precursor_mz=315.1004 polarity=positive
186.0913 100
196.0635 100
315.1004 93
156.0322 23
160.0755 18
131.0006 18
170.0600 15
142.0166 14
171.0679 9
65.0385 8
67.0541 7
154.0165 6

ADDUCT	[M+H]+
NEUTRAL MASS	314.0934
FORMULA	C16H15ClN4O
RDBE	11
GROUPS	benzene ring, piperidine, pyrimidine, aryl chloride
SMILES	Clc1cnc(N2CCCC(c3nc4ccccc4o3)C2)nc1
NAME	2-[1-(5-Chloropyrimidin-2-yl)piperidin-3-yl]-1,3-benzoxazole
INSTRUMENT	Orbitrap ID-X, MSn scans merged into one pseudo-MS2
COLLISION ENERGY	NCE 20/30/40/60 merged
